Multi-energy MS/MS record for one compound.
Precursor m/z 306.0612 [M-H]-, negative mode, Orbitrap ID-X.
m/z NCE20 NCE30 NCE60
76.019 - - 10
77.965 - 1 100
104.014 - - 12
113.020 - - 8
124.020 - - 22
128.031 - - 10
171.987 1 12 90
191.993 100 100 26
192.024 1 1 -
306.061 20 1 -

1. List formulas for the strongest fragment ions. 77.965 NO2S-
2. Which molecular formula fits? C12H15F2NO4S
3. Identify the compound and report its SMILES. CC(CC)(CNS(=O)(=O)c1ccc(F)cc1F)C(=O)O
